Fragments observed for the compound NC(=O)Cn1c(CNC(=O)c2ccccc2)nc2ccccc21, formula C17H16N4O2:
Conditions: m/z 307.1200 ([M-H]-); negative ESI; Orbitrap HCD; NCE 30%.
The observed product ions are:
| m/z | rel. int. |
|---|---|
| 41.998 | 100 |
| 131.061 | 8 |
| 262.098 | 3 |
| 264.113 | 75 |
| 289.109 | 8 |
| 307.119 | 10 |
